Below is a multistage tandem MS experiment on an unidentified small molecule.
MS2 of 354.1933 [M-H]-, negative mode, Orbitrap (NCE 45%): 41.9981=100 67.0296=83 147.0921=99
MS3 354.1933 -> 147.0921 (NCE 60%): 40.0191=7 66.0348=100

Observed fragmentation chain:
C19H24N5O2- -(C10H13N3O2)-> C9H11N2-
- Proposed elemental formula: C19H25N5O2
- Putative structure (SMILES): Cc1nc(C2CC2)nc(C)c1C(=O)NC1CC(Cn2cccn2)CC1O
